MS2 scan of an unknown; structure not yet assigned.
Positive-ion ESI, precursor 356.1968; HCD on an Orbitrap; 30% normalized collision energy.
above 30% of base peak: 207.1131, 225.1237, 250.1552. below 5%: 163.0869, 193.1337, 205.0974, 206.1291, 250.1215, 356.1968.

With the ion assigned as [M+H]+, the free molecule has mass 356.1968 - 1.0073 = 355.1895.
Got 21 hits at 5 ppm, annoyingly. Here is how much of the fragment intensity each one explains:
C20H25N3O3 -0.2 ppm, 98%
C10H23F2N9O3 +0.9 ppm, 97%
C12H27ClFN7O2 -1.0 ppm, 76%
C17H26FN3O4 -3.4 ppm, 98%
Result: C20H25N3O3 (-0.2 ppm, RDBE 10). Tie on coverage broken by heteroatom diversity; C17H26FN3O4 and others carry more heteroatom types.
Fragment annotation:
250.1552 C13H20N3O2+, loss of C7H6O
207.1131 C11H15N2O2+, loss of C9H11NO
Assign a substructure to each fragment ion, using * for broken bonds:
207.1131 *C(=O)c1nn(CC)c2c1CC(C)OC2C
Formula C20H25N3O3 - structure CCn1nc(C(=O)N2CCOc3ccccc3C2)c2c1C(C)OC(C)C2.
